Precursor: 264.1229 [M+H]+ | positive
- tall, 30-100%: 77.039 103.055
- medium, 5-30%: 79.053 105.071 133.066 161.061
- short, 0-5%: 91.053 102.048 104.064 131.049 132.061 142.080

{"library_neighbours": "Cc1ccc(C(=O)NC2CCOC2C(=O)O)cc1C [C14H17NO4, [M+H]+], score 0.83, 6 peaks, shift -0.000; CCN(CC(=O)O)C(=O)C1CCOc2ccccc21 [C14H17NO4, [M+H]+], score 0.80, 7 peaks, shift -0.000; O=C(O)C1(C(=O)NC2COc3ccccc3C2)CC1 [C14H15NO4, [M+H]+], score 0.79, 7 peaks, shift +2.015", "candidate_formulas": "C14H17NO4 (-0.5 ppm), C15H18FNS (+4.7 ppm), C15H13N5 (-5.6 ppm); 16 CHNOPSFCl formulas within 10 ppm", "formula": "C14H17NO4", "fragments": "161.061 C10H9O2+; 133.066 C9H9O+; 131.049 C9H7O+; 105.071 C8H9+; 103.055 C8H7+; 102.048 C8H6+; 79.053 C6H7+; 77.039 C6H5+", "groups": "carboxylic acid; amide; benzene ring", "smiles": "CC(CNC(=O)c1ccc2c(c1)CCOC2)C(=O)O", "instrument": "Bruker timsTOF Pro 2", "collision_energy": "60 eV", "ccs": "162.8"}
